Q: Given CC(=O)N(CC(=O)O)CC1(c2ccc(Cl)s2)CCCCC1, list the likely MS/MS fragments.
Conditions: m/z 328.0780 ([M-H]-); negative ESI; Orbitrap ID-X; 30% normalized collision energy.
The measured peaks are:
- HIGH (>30%): 248.110, 286.066
- MID (5-30%): 328.077, 86.024, 177.073
- LOW (<5%): 206.099
